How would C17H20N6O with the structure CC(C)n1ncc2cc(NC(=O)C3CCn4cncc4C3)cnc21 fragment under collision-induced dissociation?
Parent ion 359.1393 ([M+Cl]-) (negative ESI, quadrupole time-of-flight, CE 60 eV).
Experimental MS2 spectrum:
strong (> 30 %): 132.0441 [C8H6NO-]
medium (5–30 %): 159.0309 [C7H3N4O-] 175.0994 [C9H11N4-]
weak (≤ 5 %): 117.0479
